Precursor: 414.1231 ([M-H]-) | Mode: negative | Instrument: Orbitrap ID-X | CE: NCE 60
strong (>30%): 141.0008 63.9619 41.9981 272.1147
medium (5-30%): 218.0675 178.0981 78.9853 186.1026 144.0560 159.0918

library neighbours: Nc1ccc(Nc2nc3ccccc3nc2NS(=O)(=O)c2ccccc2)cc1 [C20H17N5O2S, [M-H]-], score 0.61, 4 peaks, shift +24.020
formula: C19H21N5O4S
smiles: c1(-n2ncc(C(=O)NC(CC)CS(=O)(=O)c3ccccc3)c2C)ccc(=O)[nH]n1
